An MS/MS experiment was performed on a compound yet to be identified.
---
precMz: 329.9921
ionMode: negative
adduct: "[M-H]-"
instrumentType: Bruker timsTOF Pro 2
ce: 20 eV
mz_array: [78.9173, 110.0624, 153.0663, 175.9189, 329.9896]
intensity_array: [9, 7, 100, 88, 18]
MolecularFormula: C11H14BrN3O2S
Structure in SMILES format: O=C(Nc1cscc1Br)NC1CC(CC(N)=O)C1
